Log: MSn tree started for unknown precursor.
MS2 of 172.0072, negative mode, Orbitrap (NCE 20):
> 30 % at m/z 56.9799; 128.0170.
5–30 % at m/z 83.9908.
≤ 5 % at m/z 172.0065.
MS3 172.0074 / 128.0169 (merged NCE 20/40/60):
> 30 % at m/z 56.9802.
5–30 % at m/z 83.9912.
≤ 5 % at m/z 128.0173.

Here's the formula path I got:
C6H6NO3S-, minus CO2 gives C5H6NOS-
- Adduct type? [M-H]-
- Neutral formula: C6H7NO3S
- Proposed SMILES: CC(O)c1ncc(C(=O)O)s1
